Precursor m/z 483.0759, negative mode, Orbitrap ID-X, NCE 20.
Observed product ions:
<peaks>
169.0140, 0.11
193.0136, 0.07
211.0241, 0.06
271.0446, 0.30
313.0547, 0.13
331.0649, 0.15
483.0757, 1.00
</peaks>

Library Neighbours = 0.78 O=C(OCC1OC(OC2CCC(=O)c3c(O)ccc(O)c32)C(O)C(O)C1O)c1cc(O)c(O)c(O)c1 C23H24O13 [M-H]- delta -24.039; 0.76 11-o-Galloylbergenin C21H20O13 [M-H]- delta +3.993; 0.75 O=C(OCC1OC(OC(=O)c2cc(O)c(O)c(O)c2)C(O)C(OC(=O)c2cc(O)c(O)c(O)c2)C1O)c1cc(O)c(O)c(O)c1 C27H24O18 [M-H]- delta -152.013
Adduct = [M-H]-
Formula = C20H20O14
Fragments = 331.0649 C13H15O10-, 313.0547 C13H13O9-, 271.0446 C11H11O8-, 193.0136 C9H5O5-, 169.0140 C7H5O5-
Neutral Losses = C7H4O4 (a galloyl unit) to 331.0649
Diagnostic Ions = 169.0140 = gallate
Np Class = Shikimates and Phenylpropanoids > Phenolic acids (C6-C1)
Smiles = O=C(OCC1OC(OC(=O)c2cc(O)c(O)c(O)c2)C(O)C(O)C1O)c1cc(O)c(O)c(O)c1
